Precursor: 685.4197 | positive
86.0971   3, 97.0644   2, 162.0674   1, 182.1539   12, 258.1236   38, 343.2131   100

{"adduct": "[2M+H]+", "formula": "C19H26N4O2", "rdbe": "9", "name": "2-({[4-(piperidin-1-yl)oxan-4-yl]methyl}amino)-3,4-dihydroquinazolin-4-one", "smiles": "O=c1[nH]c(NCC2(N3CCCCC3)CCOCC2)nc2ccccc12", "instrument": "Bruker timsTOF Pro 2", "collision_energy": "20/40/60 eV combined", "ccs": "269.4"}
